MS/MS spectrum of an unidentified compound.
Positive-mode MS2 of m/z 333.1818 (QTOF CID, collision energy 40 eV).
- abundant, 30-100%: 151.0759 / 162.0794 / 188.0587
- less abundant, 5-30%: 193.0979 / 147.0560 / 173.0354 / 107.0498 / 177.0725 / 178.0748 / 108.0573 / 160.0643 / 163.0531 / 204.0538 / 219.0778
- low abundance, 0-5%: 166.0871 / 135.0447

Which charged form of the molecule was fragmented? [M+H]+
Give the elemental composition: C18H24N2O4
What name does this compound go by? 3-[(3,4-dimethoxyphenyl)methyl]-5-[2-(propan-2-yl)oxolan-3-yl]-1,2,4-oxadiazole
Give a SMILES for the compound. COc1ccc(Cc2noc(C3CCOC3C(C)C)n2)cc1OC
